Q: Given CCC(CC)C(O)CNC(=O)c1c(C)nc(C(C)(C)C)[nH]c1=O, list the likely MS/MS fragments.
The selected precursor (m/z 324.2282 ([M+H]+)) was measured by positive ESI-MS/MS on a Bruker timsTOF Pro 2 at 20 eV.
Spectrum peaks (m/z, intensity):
97.1014 32 C7H13+
110.0245 25
114.1280 112 C7H16N+
193.0977 999 C10H13N2O2+
210.1240 256 C10H16N3O2+
211.1081 228
222.1240 430 C11H16N3O2+
288.2069 24 C17H26N3O+
306.2179 734 C17H28N3O2+
324.2283 443 C17H30N3O3+
Ion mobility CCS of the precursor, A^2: 188.8
